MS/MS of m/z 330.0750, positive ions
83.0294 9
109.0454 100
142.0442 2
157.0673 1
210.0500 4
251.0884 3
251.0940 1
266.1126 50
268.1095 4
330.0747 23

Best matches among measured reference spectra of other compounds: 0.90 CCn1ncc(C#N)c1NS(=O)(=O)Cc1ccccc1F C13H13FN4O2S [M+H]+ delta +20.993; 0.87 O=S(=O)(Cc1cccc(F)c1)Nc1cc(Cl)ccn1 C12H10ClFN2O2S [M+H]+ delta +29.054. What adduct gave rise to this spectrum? [M+H]+. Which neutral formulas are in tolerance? C7H14Cl2FN9O (-1.6 ppm), C13H16FN3O2S2 (+2.8 ppm), C9H12F4N5O2P (+3.8 ppm), C6H16F4N5O2PS (-6.4 ppm), C8H16F4NO6P (+7.9 ppm); 80 CHNOPSFCl formulas within 10 ppm. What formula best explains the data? C13H16FN3O2S2. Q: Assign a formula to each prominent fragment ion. 109.0454 C7H6F+. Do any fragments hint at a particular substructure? 109.0454 = fluorobenzyl. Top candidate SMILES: CC(C)(C)c1nnc(NS(=O)(=O)Cc2cccc(F)c2)s1. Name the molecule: N-(5-tert-butyl-1,3,4-thiadiazol-2-yl)-1-(3-fluorophenyl)methanesulfonamide. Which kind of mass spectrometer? Bruker timsTOF Pro 2. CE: stepped 20/40/60 eV. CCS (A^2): 167.0.
